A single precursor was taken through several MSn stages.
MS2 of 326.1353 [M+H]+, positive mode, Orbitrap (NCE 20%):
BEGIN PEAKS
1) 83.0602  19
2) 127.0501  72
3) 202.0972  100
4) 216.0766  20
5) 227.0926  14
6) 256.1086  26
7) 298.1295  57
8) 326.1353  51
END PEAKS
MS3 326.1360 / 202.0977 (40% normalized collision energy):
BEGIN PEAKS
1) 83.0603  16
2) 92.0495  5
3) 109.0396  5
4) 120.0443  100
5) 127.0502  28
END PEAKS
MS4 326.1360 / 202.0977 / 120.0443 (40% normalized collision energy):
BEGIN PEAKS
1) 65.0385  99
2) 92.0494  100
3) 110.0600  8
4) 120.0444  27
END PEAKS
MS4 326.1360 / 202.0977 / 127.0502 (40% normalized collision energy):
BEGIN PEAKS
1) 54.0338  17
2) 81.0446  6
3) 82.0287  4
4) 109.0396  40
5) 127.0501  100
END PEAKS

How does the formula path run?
C15H16N7O2+, minus C4H4N4O gives C11H12N3O+, minus C4H6N2 gives C7H6NO+
{"formula": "C15H15N7O2", "smiles": "Cn1ccnc1C(=O)c1ccc(NC(=O)CCn2cnnn2)cc1"}
